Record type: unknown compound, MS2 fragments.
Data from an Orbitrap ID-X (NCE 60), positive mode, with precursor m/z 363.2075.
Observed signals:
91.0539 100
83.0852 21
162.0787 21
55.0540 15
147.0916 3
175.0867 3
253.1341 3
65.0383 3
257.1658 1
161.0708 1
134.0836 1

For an [M+H]+ ion, the uncharged species has mass 363.2075 - 1.0073 = 362.2002 Da.
Mass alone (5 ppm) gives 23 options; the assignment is C23H26N2O2, error +2.2 ppm, RDBE 12.
My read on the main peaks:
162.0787 C9H10N2O+, loss of C14H17O
147.0916 C9H11N2+, loss of C14H16O2
91.0539 C7H7+, loss of C16H20N2O2; benzyl/tropylium
83.0852 C6H11+, loss of C17H16N2O2
55.0540 C4H7+, loss of C19H20N2O2
Assign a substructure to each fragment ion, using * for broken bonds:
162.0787 *Nc1ccc2c(c1)CCC(=O)N2*
91.0539 *Cc1ccccc1
83.0852 *C1CCCCC1
Here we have N-(1-benzyl-2-oxo-1,2,3,4-tetrahydroquinolin-6-yl)cyclohexanecarboxamide, C23H26N2O2, whose SMILES is C1CC(=O)N(Cc2ccccc2)c2ccc(NC(=O)C3CCCCC3)cc21.
